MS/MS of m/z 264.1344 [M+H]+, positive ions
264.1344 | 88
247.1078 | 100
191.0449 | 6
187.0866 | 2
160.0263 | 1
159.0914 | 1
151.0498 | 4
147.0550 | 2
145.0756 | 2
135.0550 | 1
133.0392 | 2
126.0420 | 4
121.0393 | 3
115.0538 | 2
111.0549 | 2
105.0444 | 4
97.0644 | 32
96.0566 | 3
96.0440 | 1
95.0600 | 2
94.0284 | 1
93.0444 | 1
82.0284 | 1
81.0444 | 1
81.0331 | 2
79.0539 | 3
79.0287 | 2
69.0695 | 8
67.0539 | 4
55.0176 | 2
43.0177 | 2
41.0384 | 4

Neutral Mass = 263.1270
Formula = C13H17N3O3
Precursor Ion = C13H18N3O3+
Smiles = COc1ncc(NC(=O)C2CC2(C)C)cc1C(N)=O
Instrument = Orbitrap ID-X
Collision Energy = merged NCE 15/20/60
